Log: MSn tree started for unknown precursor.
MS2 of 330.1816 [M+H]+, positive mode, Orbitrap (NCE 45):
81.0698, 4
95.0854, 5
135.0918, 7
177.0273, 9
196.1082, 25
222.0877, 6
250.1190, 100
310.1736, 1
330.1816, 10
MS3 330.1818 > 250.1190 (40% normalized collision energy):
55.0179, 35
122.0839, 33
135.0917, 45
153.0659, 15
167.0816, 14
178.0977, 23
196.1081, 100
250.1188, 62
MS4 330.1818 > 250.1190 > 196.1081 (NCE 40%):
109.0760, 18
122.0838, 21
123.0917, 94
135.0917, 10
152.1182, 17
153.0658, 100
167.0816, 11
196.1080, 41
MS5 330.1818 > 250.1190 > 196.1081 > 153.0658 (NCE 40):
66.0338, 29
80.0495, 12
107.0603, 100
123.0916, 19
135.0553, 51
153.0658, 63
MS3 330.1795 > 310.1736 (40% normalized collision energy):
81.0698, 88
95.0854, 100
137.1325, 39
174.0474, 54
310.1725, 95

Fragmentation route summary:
C18H24N3O3+ -(C6H8)-> C12H16N3O3+ -(C3H2O)-> C9H14N3O2+ -(C2H5N)-> C7H9N2O2+
1. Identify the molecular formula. C18H23N3O3
2. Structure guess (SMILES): Cn1cncc1C1CN(C(=O)C2CC3C=CC2CC3)CC1C(=O)O
